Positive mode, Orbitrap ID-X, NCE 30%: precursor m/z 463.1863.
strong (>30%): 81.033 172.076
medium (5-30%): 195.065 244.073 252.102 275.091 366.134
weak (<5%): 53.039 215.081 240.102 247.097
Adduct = [M+H]+
Precursor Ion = C26H27N2O6+
Fragments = 275.091 C15H15O5+, 172.076 C11H10NO+, 81.033 C5H5O+
Formula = C26H26N2O6
Rdbe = 15
Name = N-(2-furylmethyl)-N-[(2-hydroxy-7-methyl-3-quinolinyl)methyl]-3,4,5-trimethoxybenzamide
Smiles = COc1cc(C(=O)N(Cc2ccco2)Cc2cc3ccc(C)cc3[nH]c2=O)cc(OC)c1OC
